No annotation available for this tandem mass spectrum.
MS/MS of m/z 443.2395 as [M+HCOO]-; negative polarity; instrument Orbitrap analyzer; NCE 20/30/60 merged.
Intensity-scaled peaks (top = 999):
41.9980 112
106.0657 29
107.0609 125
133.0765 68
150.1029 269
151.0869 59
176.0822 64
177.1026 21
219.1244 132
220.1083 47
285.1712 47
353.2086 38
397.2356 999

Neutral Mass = 398.2430
Precursor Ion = C22H31N6O4-
Fragments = 397.2356 C21H29N6O2-; 219.1244 C11H15N4O-; 150.1029 C8H12N3-; 107.0609 C6H7N2-; 41.9980 CNO-
Neutral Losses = CH2O2 (formic acid from the adduct) to 397.2356
Formula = C21H30N6O2
Smiles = Cc1cc(N2CCN(C(=O)c3n[nH]c4c3CC(C)OC4C)CC2)nc(C(C)C)n1
